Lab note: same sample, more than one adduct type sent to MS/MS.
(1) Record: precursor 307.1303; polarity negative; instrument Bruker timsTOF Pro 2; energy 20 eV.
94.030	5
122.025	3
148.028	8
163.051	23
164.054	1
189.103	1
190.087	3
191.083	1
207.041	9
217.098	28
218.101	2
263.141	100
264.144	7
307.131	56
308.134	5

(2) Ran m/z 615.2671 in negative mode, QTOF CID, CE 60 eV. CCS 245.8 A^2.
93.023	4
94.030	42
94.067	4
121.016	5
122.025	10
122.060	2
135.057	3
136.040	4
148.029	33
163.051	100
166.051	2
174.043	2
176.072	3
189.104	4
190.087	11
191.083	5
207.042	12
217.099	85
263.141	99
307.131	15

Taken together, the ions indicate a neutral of 308.1376 from 307.1303 as [M-H]-; 308.1372 from 615.2671 as [2M-H]-.
1. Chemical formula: C15H20N2O5
2. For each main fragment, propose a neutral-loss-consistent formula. from the [2M-H]- precursor, 263.141 C14H19N2O3-; 217.099 C12H13N2O2-; 163.051 C8H7N2O2-; 148.029 C7H4N2O2-; 94.030 C5H4NO-
3. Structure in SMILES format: CCOC1CC(NC(=O)c2cc[nH]c(=O)c2)(C(=O)O)C1(C)C
4. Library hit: 3-ethoxy-2,2-dimethyl-1-(2-oxo-1,2-dihydropyridine-4-amido)cyclobutane-1-carboxylic acid
